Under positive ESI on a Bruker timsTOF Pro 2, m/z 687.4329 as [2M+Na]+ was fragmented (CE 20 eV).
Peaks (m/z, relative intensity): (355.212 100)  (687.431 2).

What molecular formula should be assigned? C18H28N4O2.
